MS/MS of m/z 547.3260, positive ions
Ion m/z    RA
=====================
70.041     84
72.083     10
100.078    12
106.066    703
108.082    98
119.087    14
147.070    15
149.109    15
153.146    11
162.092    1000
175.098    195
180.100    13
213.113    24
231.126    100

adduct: [2M+H]+
formula: C14H19N5O
rdbe: 8
groups: amide, primary amine, benzene ring
smiles: CC(N)C(C)C(=O)Nc1cccc(Cn2cncn2)c1
instrument: Bruker timsTOF Pro 2
collision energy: 60 eV
ccs: 228.1
